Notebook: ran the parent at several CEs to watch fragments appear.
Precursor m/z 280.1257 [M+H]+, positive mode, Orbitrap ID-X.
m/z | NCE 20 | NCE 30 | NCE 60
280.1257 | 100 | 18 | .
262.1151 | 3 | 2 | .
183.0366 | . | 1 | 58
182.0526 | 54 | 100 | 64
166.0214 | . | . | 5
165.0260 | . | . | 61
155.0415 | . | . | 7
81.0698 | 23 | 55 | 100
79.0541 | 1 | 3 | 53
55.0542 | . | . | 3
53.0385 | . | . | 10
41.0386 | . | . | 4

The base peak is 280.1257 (C14H16F2N3O+) when the collision energy is low and 81.0698 (C6H9+) when it is high.
Fragments: 182.0526 C8H6F2N3+; 165.0260 C8H3F2N2+; 81.0698 C6H9+; 79.0541 C6H7+; 53.0385 C4H5+
Formula: C14H15F2N3O
Smiles: OC1CCC(Nc2cnc3cc(F)c(F)cc3n2)CC1
